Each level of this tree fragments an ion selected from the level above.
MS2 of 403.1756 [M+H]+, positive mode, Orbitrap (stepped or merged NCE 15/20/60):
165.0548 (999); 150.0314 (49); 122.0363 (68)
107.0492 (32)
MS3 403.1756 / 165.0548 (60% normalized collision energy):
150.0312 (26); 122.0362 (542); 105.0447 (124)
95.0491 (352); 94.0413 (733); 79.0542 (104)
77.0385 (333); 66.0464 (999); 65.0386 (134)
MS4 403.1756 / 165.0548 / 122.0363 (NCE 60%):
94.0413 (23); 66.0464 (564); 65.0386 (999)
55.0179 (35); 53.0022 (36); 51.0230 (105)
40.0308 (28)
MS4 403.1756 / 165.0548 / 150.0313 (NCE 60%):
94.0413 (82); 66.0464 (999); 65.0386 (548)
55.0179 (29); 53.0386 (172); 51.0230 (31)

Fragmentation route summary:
C22H27O7+, minus C13H18O4 gives C9H9O3+, minus C2H3O gives C7H6O2+
C22H27O7+, minus C13H18O4 gives C9H9O3+, minus CH3 gives C8H6O3+
- Empirical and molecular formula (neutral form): C22H26O7
- What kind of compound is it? Organoheterocyclic compounds / Azaphilones
- Identify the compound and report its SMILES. CCCC1=CC2=C(CO1)C(=O)C(C)(OC(=O)c1c(C)cc(OC)cc1O)C(O)C2
